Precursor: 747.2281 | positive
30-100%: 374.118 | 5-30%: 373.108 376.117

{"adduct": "[2M+H]+", "neutral_mass": "373.1096", "formula": "C18H19N3O4S", "instrument": "Bruker timsTOF Pro 2", "collision_energy": "20 eV", "ccs": "254.8"}
